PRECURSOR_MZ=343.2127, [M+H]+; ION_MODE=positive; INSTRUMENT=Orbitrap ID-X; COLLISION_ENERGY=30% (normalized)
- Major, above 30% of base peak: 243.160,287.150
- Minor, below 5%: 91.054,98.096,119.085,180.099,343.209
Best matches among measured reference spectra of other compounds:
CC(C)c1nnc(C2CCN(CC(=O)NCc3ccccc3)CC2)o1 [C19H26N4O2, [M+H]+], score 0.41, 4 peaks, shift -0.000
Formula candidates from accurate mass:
C15H31FO7 (+0.1 ppm), C19H26N4O2 (-0.4 ppm), C19H34OS2 (+0.9 ppm), C11H28ClFN8O (-1.3 ppm), C18H30O6 (+3.5 ppm); 17 CHNOPSFCl formulas within 5 ppm
Formula:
C19H26N4O2
Deduce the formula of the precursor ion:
C19H27N4O2+
Major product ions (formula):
287.150 C15H19N4O2+; 243.160 C14H19N4+
Identify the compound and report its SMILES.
Cc1cc(N2CCN(C(=O)OC(C)(C)C)CC2)n(-c2ccccc2)n1
